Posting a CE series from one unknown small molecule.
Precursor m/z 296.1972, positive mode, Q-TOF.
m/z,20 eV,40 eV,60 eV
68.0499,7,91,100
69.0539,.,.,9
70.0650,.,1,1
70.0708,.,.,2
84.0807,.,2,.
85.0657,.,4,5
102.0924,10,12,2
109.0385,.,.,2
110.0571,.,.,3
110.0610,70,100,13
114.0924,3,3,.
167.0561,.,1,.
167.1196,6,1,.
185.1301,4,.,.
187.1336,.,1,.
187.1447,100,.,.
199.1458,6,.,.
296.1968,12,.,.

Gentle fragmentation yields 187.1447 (C9H19N2O2+) as the main ion, while stronger fragmentation makes 68.0499 (C4H6N+) the main ion.
{"adduct": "[M+H]+", "fragments": "187.1447 C9H19N2O2+, 110.0610 C6H8NO+, 102.0924 C5H12NO+, 68.0499 C4H6N+", "formula": "C15H25N3O3", "smiles": "Cc1noc(C)c1CN(C)C(C)C(=O)NCC1CCCO1"}
